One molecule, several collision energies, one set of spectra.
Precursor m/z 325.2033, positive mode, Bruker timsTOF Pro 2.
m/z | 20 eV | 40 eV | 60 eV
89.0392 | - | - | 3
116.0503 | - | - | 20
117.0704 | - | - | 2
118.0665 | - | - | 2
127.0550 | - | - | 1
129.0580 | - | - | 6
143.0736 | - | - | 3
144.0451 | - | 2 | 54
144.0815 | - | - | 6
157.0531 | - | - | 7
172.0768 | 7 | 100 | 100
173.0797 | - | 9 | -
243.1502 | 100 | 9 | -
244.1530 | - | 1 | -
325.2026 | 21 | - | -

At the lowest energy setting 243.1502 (C15H19N2O+) is the base peak; at the highest, 172.0768 (C11H10NO+) is.
{"adduct": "[M+H]+", "formula": "C19H24N4O", "smiles": "N(CC(C)Cn1ccnc1C)C(=O)c1cn(CC)c2ccccc12", "name": "1-ethyl-N-[2-methyl-3-(2-methyl-1H-imidazol-1-yl)propyl]-1H-indole-3-carboxamide"}
